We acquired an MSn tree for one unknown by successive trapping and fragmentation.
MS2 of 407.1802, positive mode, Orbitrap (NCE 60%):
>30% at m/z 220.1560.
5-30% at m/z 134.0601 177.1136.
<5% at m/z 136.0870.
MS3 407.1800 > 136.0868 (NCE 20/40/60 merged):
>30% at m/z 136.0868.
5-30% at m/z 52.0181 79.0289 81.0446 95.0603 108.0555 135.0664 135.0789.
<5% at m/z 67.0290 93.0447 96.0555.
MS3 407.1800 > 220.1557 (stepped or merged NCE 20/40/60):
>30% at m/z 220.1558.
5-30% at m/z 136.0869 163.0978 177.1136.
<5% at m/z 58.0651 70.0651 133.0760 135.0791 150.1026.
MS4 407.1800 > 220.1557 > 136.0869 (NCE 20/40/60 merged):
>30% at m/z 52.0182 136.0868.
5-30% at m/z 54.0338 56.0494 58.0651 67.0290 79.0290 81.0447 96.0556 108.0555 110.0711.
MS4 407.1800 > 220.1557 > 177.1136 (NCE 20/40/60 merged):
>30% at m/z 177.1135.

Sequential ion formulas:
C19H22F3N6O+ -(C12H12F3N3O)-> C7H10N3+
C19H22F3N6O+ -(C8H4F3NO)-> C11H18N5+ -(C4H8N2)-> C7H10N3+
C19H22F3N6O+ -(C8H4F3NO)-> C11H18N5+ -(C2H5N)-> C9H13N4+
Q: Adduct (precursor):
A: [M+H]+
Q: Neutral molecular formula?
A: C19H21F3N6O
Q: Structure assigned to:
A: 4-{3-METHYL-2H,3H-IMIDAZO[1,2-C]PYRIMIDIN-7-YL}-N-[4-(TRIFLUOROMETHYL)PHENYL]PIPERAZINE-1-CARBOXAMIDE
Q: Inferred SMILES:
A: CC1CN=C2C=C(N3CCN(C(=O)Nc4ccc(C(F)(F)F)cc4)CC3)N=CN21
